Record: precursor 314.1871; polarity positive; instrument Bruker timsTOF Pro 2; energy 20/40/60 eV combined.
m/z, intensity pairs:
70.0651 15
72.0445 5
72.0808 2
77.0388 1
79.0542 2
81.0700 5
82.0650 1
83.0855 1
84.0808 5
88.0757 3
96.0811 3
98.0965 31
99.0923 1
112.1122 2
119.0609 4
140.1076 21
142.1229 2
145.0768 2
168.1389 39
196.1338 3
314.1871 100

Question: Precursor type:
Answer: [M+H]+
Question: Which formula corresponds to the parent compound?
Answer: C18H23N3O2
Question: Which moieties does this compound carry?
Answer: amide; benzene ring; morpholine; imidazole
Question: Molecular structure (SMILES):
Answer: C12CCCCC1OCCN2C(=O)C(C)n1cnc2ccccc21
